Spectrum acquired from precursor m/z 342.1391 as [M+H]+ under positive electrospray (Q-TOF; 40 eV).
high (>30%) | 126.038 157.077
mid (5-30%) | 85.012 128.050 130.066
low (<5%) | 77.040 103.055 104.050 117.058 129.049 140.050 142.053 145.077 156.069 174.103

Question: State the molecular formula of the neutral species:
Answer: C17H19N5OS
Question: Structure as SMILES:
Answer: Cc1nc(C(C)NC(=O)NCc2cnn(-c3ccccc3)c2)cs1
